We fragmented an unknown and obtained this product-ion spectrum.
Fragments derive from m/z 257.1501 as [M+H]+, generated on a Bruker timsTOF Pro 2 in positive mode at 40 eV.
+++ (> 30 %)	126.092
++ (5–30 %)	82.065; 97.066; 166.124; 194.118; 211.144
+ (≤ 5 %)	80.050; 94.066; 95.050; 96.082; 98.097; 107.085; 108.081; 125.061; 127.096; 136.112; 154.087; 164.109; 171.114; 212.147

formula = C12H20N2O4
smiles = CC(C)(O)C(=O)N1CC2COCCC2(C(N)=O)C1
